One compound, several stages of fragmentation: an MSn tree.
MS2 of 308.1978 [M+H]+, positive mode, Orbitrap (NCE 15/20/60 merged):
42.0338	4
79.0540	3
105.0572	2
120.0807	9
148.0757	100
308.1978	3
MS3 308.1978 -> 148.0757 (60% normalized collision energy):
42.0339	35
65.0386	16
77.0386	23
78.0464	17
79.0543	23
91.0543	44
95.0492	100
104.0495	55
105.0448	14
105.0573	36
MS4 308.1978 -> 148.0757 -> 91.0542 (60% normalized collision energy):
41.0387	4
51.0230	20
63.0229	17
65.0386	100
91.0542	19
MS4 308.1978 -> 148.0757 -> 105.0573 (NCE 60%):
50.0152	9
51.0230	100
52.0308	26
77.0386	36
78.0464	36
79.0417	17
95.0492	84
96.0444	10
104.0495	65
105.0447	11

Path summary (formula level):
C16H26N3O3+ -(C7H16N2O2)-> C9H10NO+ -(C2H3NO)-> C7H7+
C16H26N3O3+ -(C7H16N2O2)-> C9H10NO+ -(C2H3O)-> C7H7N+
- what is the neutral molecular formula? C16H25N3O3
- Class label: Benzenoids > Benzene and substituted derivatives > Benzoic acids and derivatives
- Report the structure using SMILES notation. CN(C)c1ccc(C(=O)NCCCCCCC(=O)NO)cc1
